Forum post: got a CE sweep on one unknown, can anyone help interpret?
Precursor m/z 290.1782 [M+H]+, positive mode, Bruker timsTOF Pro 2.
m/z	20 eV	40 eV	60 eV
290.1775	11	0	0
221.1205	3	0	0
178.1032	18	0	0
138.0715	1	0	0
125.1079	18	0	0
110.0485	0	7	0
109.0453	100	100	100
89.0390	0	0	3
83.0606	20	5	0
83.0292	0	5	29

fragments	178.1032 C11H13FN+, 109.0453 C7H6F+
formula	C15H20FN5
smiles	C1CC1N(Cc1ccc(F)cc1)Cc1nnnn1CCC
